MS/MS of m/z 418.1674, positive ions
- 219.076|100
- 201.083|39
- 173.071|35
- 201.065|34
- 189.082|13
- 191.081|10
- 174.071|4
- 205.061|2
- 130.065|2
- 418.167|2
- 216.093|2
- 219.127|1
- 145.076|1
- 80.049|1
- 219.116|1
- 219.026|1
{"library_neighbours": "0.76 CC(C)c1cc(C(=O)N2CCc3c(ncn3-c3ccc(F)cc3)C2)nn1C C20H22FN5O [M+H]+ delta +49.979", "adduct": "[M+H]+", "formula": "C23H20FN5O2", "fragments": "201.083 C12H10FN2+, 201.065 C11H9N2O2+, 189.082 C11H10FN2+, 174.071 C11H9FN+, 173.071 C10H9N2O+", "smiles": "Cc1c[nH]c(=O)n1-c1cccc(C(=O)N2CCc3c(ncn3-c3ccc(F)cc3)C2)c1", "instrument": "Orbitrap ID-X", "collision_energy": "NCE 45%"}
